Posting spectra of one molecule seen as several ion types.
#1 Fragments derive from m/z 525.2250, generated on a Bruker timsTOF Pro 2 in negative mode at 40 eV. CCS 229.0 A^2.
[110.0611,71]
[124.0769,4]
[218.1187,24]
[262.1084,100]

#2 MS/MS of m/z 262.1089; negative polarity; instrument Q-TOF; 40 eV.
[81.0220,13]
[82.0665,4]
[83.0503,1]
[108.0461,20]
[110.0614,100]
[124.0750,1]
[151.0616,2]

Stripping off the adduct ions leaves 263.1161 from 525.2250 as [2M-H]-; 263.1162 from 262.1089 as [M-H]-.
Q: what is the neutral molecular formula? C14H17NO4
Fragment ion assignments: from the [M-H]- precursor, 110.0614 C6H8NO-, 108.0461 C6H6NO-, 82.0665 C5H8N-, 81.0220 C4H3NO-
Which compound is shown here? 5-{[2-(cyclopent-2-en-1-yl)acetamido]methyl}-2-methylfuran-3-carboxylic acid
Which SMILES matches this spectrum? C1=CC(CC(=O)NCc2cc(C(=O)O)c(C)o2)CC1
